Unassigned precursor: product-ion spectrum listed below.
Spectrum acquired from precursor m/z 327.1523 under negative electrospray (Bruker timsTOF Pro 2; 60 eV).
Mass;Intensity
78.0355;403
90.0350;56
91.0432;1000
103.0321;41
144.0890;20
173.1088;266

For [M-H]- the neutral molecule weighs 327.1523 + 1.0073 = 328.1596.
Of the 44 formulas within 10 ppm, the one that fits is C19H21FN2O2 (+2.7 ppm, RDBE 10).
Interpretation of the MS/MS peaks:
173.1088 C11H13N2-, loss of C8H7FO2
91.0432 C6H5N-, loss of C13H15FNO2
90.0350 C6H4N-, loss of C13H16FNO2
With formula C19H21FN2O2, the structure that explains the spectrum is CC1(Cc2ccc(F)cc2)CCCN1Cc1cncc(C(=O)O)c1.
